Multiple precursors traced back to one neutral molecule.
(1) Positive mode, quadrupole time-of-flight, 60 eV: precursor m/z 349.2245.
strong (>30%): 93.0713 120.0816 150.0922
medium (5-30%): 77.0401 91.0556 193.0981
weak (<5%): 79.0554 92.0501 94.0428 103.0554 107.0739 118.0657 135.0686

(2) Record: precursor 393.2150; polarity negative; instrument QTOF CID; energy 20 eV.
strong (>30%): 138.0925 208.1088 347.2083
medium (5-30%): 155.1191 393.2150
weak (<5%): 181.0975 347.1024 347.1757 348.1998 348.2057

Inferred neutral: 348.2172 from 349.2245 as [M+H]+; 348.2168 from 393.2150 as [M+HCOO]-
Determine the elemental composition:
C18H28N4O3
MS2 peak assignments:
from the [M+HCOO]- precursor, 347.2083 C18H27N4O3-; 208.1088 C10H14N3O2-; 155.1191 C8H15N2O-; 138.0925 C8H12NO-
SMILES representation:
C(=O)(CCNC(=O)NCc1ncc(C)c(OC)c1C)NC1CCCC1
